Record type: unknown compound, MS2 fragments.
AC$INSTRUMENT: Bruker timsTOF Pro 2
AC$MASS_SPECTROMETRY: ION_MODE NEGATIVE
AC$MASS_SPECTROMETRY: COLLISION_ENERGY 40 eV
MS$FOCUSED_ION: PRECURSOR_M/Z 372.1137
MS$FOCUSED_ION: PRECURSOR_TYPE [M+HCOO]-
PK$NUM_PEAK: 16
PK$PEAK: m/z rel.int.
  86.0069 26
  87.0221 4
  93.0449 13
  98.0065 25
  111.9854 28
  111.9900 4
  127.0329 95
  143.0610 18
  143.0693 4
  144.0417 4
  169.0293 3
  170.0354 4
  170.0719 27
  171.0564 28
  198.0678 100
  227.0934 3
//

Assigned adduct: [M+HCOO]-. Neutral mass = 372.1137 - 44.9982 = 327.1155 Da.
Mass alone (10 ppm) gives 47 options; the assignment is C16H17N5OS, error +0.4 ppm, RDBE 11.
Which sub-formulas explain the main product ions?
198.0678 C11H8N3O-, loss of C6H10N2O2S
127.0329 C5H7N2S-, loss of C12H11N3O3
98.0065 C4H4NS-, loss of C13H14N4O3
87.0221 C7H3-, loss of C10H15N5O3S
86.0069 C3H4NS-, loss of C14H14N4O3
Cleavage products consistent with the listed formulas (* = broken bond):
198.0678 *C(=O)NCc1cccc(-n2cccn2)c1
127.0329 *NCc1cnc(C)s1
98.0065 *c1cnc(C)s1
87.0221 *Cc1cccc(*)c1
Correct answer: C(NC(=O)NCc1cccc(-n2cccn2)c1)c1cnc(C)s1 with formula C16H17N5OS
